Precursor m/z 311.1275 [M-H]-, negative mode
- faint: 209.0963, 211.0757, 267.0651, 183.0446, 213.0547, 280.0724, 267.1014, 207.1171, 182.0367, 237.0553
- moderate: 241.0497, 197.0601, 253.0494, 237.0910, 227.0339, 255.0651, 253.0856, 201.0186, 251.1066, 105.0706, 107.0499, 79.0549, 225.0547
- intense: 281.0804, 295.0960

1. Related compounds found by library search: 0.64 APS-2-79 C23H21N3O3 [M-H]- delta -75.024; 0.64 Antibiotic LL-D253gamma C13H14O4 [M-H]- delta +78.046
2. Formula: C19H20O4
3. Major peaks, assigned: 295.0960 C18H15O4-, 281.0804 C17H13O4-, 255.0651 C15H11O4-, 253.0494 C15H9O4-, 241.0497 C14H9O4-, 237.0910 C16H13O2-, 227.0339 C13H7O4-, 197.0601 C13H9O2-
4. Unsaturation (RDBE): 10
5. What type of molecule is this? Pyranocoumarins
6. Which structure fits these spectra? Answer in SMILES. C=CC(C)(C)c1c2c(c(O)c3ccc(=O)oc13)C=CC(C)(C)O2
7. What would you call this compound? nor-Dentatin
8. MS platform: Orbitrap ID-X
9. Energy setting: NCE 60
